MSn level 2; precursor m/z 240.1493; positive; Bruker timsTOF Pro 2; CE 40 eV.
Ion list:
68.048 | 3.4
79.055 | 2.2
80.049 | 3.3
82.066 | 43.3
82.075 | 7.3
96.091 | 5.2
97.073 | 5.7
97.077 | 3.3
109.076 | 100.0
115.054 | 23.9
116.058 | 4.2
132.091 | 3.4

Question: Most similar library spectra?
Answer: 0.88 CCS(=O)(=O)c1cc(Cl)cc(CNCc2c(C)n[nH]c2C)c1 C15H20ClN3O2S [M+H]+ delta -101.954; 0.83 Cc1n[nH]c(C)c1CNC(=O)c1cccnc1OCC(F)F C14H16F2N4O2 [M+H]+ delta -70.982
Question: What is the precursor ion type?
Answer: [M+H]+
Question: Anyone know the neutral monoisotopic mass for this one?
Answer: 239.1422
Question: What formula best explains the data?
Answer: C15H17N3
Question: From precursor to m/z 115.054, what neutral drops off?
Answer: C6H11N3
Question: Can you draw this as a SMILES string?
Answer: C#Cc1ccc(CNCc2c(C)n[nH]c2C)cc1
